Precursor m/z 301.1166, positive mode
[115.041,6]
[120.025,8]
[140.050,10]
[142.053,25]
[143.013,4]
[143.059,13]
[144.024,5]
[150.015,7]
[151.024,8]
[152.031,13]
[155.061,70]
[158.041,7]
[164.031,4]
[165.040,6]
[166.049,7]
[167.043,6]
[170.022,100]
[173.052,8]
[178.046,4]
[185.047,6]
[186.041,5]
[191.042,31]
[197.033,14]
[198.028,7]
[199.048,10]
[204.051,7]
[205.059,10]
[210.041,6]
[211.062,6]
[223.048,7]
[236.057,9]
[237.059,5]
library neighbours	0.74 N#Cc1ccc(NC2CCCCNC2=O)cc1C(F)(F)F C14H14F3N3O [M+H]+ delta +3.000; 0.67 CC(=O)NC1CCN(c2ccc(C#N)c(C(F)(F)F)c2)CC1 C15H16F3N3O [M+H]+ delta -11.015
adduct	[M+H]+
formula	C14H15F3N2O2
groups	alcohol, methoxy, aniline nitrogen, nitrile, benzene ring, pyrrolidine, trifluoromethyl
smiles	COC1CC(CO)N(c2ccc(C#N)c(C(F)(F)F)c2)C1
instrument	Bruker timsTOF Pro 2
collision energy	60 eV
ccs	168.7
